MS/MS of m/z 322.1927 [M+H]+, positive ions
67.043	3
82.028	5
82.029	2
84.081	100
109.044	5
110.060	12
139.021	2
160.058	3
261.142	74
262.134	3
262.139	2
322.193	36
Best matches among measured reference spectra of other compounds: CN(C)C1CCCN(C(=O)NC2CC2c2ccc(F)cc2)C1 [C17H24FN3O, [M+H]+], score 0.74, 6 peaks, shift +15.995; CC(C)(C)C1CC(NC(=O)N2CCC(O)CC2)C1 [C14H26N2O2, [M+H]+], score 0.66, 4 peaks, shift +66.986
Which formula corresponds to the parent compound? C17H24FN3O2
Total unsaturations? 7
Q: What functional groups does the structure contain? amide; urea; benzene ring; aryl fluoride
Structural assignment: N(CCNC(=O)NC1CCCC1C)C(=O)Cc1ccc(F)cc1
Instrument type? Bruker timsTOF Pro 2
Collision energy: 20/40/60 eV combined
Collision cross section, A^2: 180.8
